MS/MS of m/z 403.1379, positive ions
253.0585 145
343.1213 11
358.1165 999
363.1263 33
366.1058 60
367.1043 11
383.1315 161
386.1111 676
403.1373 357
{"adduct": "[M+H]+", "candidate_formulas": "C20H17F3N4O2 (+0.7 ppm), C14H27O11P (+3.8 ppm), C14H20ClFN8O3 (-6.1 ppm), C10H23FN8O4S2 (+9.6 ppm); 167 CHNOPSFCl formulas within 10 ppm", "formula": "C20H17F3N4O2", "precursor_ion": "C20H18F3N4O2+", "fragments": "386.1111 C20H15F3N3O2+; 383.1315 C20H17F2N4O2+; 358.1165 C19H15F3N3O+", "neutral_losses": "H3N (ammonia) to 386.1111, FH (hydrogen fluoride) to 383.1315, CH3NO (formamide (or NH3 + CO)) to 358.1165", "smiles": "Cc1ccccc1-n1ncc(C(=O)Nc2ccc(CC(N)=O)cc2)c1C(F)(F)F", "instrument": "Bruker timsTOF Pro 2", "collision_energy": "20 eV", "ccs": "195.6"}
